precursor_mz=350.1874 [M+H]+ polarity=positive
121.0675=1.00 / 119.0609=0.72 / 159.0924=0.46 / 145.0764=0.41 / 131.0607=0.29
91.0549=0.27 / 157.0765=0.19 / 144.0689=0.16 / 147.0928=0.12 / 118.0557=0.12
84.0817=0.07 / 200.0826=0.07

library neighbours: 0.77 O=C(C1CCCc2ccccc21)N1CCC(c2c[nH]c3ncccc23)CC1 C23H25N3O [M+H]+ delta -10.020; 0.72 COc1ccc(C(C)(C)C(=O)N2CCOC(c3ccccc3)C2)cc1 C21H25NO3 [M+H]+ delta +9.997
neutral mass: 349.1790
candidate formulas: C11H24FN9OS (-2.1 ppm), C21H23N3O2 (+3.1 ppm), C15H28ClN3O4 (+9.4 ppm); 38 CHNOPSFCl formulas within 10 ppm
formula: C21H23N3O2
fragments: 159.0924 C10H11N2+; 145.0764 C9H9N2+; 119.0609 C7H7N2+
rdbe: 12
smiles: COc1cccc(CC(=O)N2CCC(c3c[nH]c4ncccc34)CC2)c1
instrument: Bruker timsTOF Pro 2
collision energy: 60 eV
ccs: 175.6
